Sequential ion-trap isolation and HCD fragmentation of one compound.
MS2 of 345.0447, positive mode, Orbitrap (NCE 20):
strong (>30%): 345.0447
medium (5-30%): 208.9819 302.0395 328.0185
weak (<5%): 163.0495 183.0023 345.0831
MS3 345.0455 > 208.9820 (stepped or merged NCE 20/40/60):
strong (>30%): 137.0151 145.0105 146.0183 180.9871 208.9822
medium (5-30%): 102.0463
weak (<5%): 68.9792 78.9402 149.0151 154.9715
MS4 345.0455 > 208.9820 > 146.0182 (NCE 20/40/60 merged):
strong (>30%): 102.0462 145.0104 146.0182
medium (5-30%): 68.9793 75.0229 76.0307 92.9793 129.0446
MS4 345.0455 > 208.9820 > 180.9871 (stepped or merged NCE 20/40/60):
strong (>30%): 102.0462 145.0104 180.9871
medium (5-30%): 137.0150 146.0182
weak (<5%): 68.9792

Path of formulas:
C17H14ClN2O2S+ -(C7H8N2O)-> C10H6ClOS+ -(CClO)-> C9H6S+
C17H14ClN2O2S+ -(C7H8N2O)-> C10H6ClOS+ -(CO)-> C9H6ClS+
ADDUCT: [M+H]+
FORMULA: C17H13ClN2O2S
SMILES: Cc1ccc2c(Cl)c(C(=O)Nc3ccc(C(N)=O)cc3)sc2c1
NAME: N-(4-carbamoylphenyl)-3-chloro-6-methyl-1-benzothiophene-2-carboxamide
